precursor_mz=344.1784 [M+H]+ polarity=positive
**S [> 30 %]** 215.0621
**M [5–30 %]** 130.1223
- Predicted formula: C21H26ClNO
- Which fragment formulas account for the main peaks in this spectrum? 215.0621 C14H12Cl+, 130.1223 C7H16NO+
- Seeing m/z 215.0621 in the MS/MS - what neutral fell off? C7H15NO
- Which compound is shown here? clemastine
- Structure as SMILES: CN1CCCC1CCOC(C)(c1ccccc1)c1ccc(Cl)cc1
- Which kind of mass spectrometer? Orbitrap ID-X
- Collision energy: NCE 20
